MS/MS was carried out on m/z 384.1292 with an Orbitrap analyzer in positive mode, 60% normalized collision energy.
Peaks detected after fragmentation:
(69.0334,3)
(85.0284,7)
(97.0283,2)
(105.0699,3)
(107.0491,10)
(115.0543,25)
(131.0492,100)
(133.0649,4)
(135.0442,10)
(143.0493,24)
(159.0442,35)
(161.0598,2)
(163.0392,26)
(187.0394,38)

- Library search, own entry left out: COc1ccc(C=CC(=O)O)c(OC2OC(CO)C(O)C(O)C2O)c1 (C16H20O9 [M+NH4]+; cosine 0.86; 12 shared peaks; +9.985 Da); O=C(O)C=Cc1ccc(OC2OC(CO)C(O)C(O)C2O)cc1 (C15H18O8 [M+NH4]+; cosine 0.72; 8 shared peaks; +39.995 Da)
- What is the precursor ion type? [M+NH4]+
- Formula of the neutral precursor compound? C17H18O9
- Total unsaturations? 9
- What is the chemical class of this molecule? Organic oxygen compounds > Organooxygen compounds > Carbohydrates and carbohydrate conjugates
- Does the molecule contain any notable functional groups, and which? carboxylic acid; alcohol; glycoside; benzene ring; furan
- Elucidated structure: O=C(O)C=Cc1ccc2occc2c1OC1OC(CO)C(O)C(O)C1O
